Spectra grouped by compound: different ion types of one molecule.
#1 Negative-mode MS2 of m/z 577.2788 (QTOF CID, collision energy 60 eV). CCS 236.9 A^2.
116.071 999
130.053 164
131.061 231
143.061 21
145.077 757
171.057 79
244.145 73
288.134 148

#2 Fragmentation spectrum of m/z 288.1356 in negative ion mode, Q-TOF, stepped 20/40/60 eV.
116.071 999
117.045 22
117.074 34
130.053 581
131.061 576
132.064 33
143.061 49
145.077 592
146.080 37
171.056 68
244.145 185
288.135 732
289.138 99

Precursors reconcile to 289.1430 from 577.2788 as [2M-H]-, 289.1429 from 288.1356 as [M-H]-.
{"formula": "C15H19N3O3", "fragments": "from the [M-H]- precursor, 244.145 C14H18N3O-; 145.077 C9H9N2-; 131.061 C8H7N2-; 130.053 C8H6N2-; 116.071 C5H10NO2-", "name": "(2R)-3-methyl-2-[2-(2-methyl-1H-1,3-benzodiazol-1-yl)acetamido]butanoic acid", "smiles": "Cc1nc2ccccc2n1CC(=O)NC(C(=O)O)C(C)C"}
